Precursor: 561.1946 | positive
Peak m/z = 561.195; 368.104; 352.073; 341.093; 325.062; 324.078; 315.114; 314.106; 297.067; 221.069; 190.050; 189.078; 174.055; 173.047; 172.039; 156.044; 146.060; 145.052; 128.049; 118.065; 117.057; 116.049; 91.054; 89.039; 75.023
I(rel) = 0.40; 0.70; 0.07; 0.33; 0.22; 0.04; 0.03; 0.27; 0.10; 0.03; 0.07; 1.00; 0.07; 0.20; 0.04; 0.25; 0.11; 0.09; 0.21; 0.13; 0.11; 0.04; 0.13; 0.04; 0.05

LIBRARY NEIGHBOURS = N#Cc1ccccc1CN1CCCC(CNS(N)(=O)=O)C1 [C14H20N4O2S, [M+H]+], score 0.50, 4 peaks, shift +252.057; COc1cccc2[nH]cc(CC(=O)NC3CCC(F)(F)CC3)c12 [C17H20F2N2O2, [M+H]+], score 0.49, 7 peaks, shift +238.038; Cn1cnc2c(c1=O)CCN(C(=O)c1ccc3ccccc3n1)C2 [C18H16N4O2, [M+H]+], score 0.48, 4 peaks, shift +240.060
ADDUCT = [M+H]+
CANDIDATE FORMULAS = C30H26F2N4O5 (+0.4 ppm), C25H32N6O5S2 (-0.4 ppm), C30H34F2O4S2 (+1.2 ppm), C18H34F5N4O6PS (+2.9 ppm), C20H33ClF3N6O5P (-3.1 ppm); 311 CHNOPSFCl formulas within 5 ppm
FORMULA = C30H26F2N4O5
FRAGMENTS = 341.093 C18H14FN2O4+; 314.106 C17H15FN2O3+; 156.044 C10H6NO+
CLASS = Anilides
SMILES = CCOc1cn(-c2ccc(F)cc2C)nc1C(=O)Nc1ccc(Oc2ccnc3cc(OC)c(OC)cc23)c(F)c1
INSTRUMENT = Orbitrap ID-X, MSn scans merged into one pseudo-MS2
COLLISION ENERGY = stepped or merged NCE 20/40/60
